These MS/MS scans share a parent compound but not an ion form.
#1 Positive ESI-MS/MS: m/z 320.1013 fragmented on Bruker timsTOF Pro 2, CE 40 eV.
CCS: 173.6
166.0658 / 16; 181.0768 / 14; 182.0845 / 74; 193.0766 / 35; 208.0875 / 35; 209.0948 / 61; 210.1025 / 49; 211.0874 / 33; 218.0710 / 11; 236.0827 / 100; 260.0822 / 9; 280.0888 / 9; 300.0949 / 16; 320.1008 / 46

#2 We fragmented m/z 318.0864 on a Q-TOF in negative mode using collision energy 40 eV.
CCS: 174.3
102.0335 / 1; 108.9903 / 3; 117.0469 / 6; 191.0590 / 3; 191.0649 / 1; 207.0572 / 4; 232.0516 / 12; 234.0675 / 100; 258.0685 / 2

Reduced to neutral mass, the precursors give 319.0940 from 320.1013 as [M+H]+, 319.0937 from 318.0864 as [M-H]-.
Q: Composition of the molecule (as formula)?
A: C16H12F3N3O
Q: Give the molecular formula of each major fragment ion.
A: from the [M-H]- precursor, 234.0675 C14H8N3O-
Q: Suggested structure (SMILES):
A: c1cc(NC(=O)CC(F)(F)F)ccc1-n1ncc2ccccc21
